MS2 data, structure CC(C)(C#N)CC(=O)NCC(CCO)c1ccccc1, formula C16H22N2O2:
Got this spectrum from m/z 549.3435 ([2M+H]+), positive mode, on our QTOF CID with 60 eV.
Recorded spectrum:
strong (>30%): 127.0883 229.1333 100.0774 131.0841 91.0568 148.1123 105.0698
Collision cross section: 233.8
